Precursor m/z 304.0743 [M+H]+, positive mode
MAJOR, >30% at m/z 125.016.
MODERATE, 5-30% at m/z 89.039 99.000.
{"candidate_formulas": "C8H16Cl2FN5O2 (+1.7 ppm), C16H14ClNO3 (+2.6 ppm), C14H16ClF2NS (+3.4 ppm); 55 CHNOPSFCl formulas within 10 ppm", "formula": "C16H14ClNO3", "fragments": "125.016 C7H6Cl+; 89.039 C7H5+", "name": "methyl 3-{[(2-chlorophenyl)methyl]carbamoyl}benzoate", "smiles": "COC(=O)c1cccc(C(=O)NCc2ccccc2Cl)c1", "instrument": "Bruker timsTOF Pro 2", "collision_energy": "60 eV", "ccs": "171.0"}
